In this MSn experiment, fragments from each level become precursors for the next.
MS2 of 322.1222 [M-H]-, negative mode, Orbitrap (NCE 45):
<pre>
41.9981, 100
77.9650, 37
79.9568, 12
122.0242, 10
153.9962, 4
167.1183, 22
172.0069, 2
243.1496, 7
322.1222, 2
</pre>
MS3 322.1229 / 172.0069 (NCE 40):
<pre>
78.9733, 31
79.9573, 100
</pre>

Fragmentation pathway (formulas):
C15H20N3O3S-, minus C9H14N2 gives C6H6NO3S-
Question: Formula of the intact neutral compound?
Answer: C15H21N3O3S
Question: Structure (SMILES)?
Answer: O=C(NS(=O)(=O)Cc1ccccn1)C1CC1C1CCNCC1
